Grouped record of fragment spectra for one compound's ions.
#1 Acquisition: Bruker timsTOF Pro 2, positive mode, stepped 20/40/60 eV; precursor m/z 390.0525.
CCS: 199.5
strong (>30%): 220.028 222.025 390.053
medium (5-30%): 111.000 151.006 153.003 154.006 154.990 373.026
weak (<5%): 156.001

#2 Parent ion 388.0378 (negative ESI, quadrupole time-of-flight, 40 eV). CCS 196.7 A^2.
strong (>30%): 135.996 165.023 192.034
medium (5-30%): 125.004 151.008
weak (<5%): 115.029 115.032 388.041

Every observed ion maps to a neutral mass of 389.0452 from 390.0525 as [M+H]+, 389.0451 from 388.0378 as [M-H]-.
1. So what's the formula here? C17H13Cl2N5O2
2. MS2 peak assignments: from the [M-H]- precursor, 192.034 C9H7ClN3-, 135.996 C7H3ClN-, 115.029 C7H3N2-
3. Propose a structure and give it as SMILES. Cc1nn(-c2cccc(Cl)c2)nc1C(=O)Nc1ccc(C(N)=O)c(Cl)c1
